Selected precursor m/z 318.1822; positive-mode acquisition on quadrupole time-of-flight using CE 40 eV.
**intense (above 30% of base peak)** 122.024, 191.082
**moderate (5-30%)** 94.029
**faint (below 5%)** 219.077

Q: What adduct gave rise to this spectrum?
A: [M+H]+
Q: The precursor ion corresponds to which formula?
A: C17H24N3O3+
Q: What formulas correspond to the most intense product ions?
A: 191.082 C10H11N2O2+, 122.024 C6H4NO2+, 94.029 C5H4NO+
Q: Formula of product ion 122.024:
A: C6H4NO2+
Q: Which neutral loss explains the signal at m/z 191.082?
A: C7H13NO
Q: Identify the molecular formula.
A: C17H23N3O3
Q: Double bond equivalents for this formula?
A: 8
Q: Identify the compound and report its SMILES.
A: CN(C)C(=O)C1CCCN1C(=O)c1ccnc(OC2CCC2)c1
